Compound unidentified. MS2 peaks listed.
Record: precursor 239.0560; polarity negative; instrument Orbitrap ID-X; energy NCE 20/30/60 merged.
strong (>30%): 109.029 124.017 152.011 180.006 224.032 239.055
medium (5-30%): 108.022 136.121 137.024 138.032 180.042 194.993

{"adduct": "[M-H]-", "formula": "C11H12O6", "class": "Benzoic acids and derivatives", "groups": "lactone, phenol, alcohol, methoxy, benzene ring", "smiles": "COc1c(O)cc2c(c1O)C(C(C)O)OC2=O"}
